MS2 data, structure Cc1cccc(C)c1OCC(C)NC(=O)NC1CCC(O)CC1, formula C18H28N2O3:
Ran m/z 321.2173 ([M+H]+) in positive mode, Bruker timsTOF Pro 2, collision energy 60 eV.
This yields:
tall: m/z 77.0385	79.0542	81.0698	103.0542	105.0704	121.0650
medium: m/z 91.0544	93.0703	101.0720	107.0849	117.0578	129.0456	135.0796
short: m/z 94.0655	107.0504	128.0513
CCS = 185.7
